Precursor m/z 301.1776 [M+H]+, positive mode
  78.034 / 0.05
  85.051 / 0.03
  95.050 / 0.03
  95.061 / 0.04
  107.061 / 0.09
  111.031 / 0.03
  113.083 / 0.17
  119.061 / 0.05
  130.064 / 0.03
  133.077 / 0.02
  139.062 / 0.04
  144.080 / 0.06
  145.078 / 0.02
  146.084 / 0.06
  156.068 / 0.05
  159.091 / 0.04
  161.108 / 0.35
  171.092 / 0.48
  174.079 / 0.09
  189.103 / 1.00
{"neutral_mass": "300.1699", "candidate_formulas": "C15H20N6O (+1.5 ppm), C15H28N2S2 (+3.1 ppm), C9H25ClN6O3 (+8.9 ppm); 22 CHNOPSFCl formulas within 10 ppm", "formula": "C15H20N6O", "smiles": "CCn1cnnc1NC(=O)C1CN(c2ccccn2)CC1C", "instrument": "Bruker timsTOF Pro 2", "collision_energy": "40 eV", "ccs": "174.7"}
